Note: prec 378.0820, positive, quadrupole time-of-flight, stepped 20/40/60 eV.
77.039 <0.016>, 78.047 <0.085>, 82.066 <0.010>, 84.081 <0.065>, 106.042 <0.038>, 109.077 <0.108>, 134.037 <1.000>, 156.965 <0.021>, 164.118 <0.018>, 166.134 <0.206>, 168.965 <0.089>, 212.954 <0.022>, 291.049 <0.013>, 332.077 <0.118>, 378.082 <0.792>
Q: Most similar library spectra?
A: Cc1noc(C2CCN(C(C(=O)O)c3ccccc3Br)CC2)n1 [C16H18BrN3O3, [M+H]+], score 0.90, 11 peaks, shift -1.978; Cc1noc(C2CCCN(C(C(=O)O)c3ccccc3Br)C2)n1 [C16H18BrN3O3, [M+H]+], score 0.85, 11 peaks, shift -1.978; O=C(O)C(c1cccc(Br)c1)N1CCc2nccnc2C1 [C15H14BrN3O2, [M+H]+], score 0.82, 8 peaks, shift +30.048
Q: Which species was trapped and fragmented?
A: [M+H]+
Q: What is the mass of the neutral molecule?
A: 377.0739
Q: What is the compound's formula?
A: C17H20BrN3O2
Q: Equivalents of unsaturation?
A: 9
Q: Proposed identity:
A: 2-(2-bromophenyl)-2-[4-(1-methyl-1H-pyrazol-5-yl)piperidin-1-yl]acetic acid
Q: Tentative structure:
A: Cn1nccc1C1CCN(C(C(=O)O)c2ccccc2Br)CC1
